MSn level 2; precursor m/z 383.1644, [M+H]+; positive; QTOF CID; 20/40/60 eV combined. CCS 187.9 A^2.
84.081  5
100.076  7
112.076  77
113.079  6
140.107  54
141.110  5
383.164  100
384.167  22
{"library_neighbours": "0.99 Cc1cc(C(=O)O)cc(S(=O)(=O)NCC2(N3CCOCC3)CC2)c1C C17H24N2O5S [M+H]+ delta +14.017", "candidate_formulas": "C18H26N2O5S (+2.3 ppm), C23H23FO4 (-2.4 ppm), C13H27ClF4N4S (-2.6 ppm), C21H20F2N4O (-8.9 ppm), C14H27F5N2S2 (+9.3 ppm); 101 CHNOPSFCl formulas within 10 ppm", "formula": "C18H26N2O5S", "smiles": "C1COCCN1C1(CNS(=O)(=O)c2cc(C(=O)O)ccc2C(C)C)CC1"}
